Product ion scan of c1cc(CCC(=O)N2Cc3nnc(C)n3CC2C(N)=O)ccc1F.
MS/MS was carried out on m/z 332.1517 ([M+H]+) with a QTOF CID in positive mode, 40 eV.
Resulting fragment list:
peak_mz = [96.056, 109.045, 111.068, 123.061, 137.083, 165.078, 182.105, 192.083]
RelativeIntensity = [100, 73, 10, 37, 42, 15, 16, 10]
CCS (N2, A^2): 168.1
